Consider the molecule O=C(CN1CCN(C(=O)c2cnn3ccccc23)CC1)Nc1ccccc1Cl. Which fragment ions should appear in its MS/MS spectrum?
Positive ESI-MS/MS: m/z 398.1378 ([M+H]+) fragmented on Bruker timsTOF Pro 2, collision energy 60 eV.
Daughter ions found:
145.0399 100
117.0452 17
90.0342 11
Ion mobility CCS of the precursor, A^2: 202.6
